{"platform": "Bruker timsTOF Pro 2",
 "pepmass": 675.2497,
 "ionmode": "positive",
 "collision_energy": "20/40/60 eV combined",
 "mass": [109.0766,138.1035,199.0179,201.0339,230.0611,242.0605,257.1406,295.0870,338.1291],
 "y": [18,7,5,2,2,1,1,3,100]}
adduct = [2M+H]+
neutral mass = 337.1209
formula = C14H19N5O3S
smiles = Cc1ncc(S(N)(=O)=O)cc1C(=O)N(C)Cc1cnn(C)c1C
name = N-[(1,5-dimethyl-1H-pyrazol-4-yl)methyl]-N,2-dimethyl-5-sulfamoylpyridine-3-carboxamide
